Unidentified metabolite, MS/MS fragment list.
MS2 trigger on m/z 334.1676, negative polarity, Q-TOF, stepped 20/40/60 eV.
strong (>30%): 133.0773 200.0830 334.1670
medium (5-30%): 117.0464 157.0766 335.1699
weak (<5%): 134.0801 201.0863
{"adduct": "[M-H]-", "precursor_ion": "C19H20N5O-", "formula": "C19H21N5O", "smiles": "Cc1ccnn1-c1ccc(C(=O)N2CCCCC2c2ncc[nH]2)cc1"}
